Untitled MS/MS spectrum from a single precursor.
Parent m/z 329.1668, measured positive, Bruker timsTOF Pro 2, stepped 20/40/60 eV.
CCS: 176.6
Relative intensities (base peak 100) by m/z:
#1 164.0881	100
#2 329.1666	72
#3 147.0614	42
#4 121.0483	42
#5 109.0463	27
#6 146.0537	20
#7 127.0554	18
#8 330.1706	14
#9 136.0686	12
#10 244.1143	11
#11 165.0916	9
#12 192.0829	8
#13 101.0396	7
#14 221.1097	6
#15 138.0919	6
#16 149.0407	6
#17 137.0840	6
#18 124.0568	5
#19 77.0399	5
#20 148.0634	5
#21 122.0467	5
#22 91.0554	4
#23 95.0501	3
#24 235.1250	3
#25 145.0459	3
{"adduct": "[M+H]+", "formula": "C19H21FN2O2", "groups": "amide; tertiary amine; benzene ring; furan; aryl fluoride", "smiles": "O=C(NC1CC1)C(c1ccc(F)cc1)N1CCCc2occc2C1"}
